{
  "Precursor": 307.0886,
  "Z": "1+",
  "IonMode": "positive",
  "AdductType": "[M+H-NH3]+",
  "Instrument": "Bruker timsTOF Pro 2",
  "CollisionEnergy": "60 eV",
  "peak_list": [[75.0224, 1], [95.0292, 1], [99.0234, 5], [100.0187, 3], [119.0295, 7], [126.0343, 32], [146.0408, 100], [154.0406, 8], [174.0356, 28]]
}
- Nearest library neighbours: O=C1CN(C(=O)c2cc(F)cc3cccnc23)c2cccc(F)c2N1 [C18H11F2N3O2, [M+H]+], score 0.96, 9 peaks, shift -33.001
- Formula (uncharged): C18H14FN3O2
- The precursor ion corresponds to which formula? C18H12FN2O2+
- Which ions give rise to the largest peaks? 174.0356 C10H5FNO+, 146.0408 C9H5FN+, 126.0343 C9H4N+, 99.0234 C8H3+
- What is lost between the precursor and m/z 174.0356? C8H7NO
- Number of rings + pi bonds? 13
- Functional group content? amide, benzene ring, pyridine, aryl fluoride
- Elucidated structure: Cc1cccc(NC(=O)c2cc(F)cc3cccnc23)c1C(N)=O
